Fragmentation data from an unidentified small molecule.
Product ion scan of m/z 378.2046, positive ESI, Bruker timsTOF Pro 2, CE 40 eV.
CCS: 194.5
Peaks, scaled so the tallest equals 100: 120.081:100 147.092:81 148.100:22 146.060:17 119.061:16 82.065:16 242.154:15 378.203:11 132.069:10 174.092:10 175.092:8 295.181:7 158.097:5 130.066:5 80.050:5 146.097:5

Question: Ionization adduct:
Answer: [M+H]+
Question: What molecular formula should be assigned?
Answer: C20H23N7O
Question: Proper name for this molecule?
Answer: 8-methyl-1-(1-{[1,2,3,4]tetrazolo[1,5-b]pyridazin-6-yl}piperidine-4-carbonyl)-1,2,3,4-tetrahydroquinoline
Question: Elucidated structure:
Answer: Cc1cccc2c1N(C(=O)C1CCN(c3ccc4nnnn4n3)CC1)CCC2
